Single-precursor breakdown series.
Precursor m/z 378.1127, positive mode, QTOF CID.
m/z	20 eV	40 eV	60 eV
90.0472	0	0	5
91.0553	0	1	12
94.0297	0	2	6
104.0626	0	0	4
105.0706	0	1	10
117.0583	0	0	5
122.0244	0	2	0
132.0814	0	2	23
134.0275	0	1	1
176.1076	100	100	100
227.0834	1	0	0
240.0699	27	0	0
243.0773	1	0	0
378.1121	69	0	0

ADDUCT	[M+H]+
FRAGMENTS	240.0699 C11H14NO3S+; 91.0553 C7H7+
FORMULA	C17H19N3O5S
SMILES	O=C(NCc1ccc(S(=O)(=O)N2CCOCC2)cc1)c1ncccc1O
NAME	3-hydroxy-N-{[4-(morpholine-4-sulfonyl)phenyl]methyl}pyridine-2-carboxamide
